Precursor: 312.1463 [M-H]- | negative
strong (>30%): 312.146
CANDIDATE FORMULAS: C16H27NOS2 (+0.5 ppm), C16H19N5O2 (-1.0 ppm), C8H21ClFN9O (-1.9 ppm), C15H23NO6 (+3.3 ppm); 13 CHNOPSFCl formulas within 5 ppm
FORMULA: C16H19N5O2
INSTRUMENT: Orbitrap ID-X
COLLISION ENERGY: 20% (normalized)
